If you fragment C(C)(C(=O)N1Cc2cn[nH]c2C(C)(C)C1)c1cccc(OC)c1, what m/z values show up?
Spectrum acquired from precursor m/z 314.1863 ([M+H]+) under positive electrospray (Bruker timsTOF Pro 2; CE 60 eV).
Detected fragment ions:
105.070; 100.0
83.060; 75.4
103.054; 64.6
77.039; 60.3
135.081; 58.3
79.054; 56.7
123.092; 39.4
81.045; 35.3
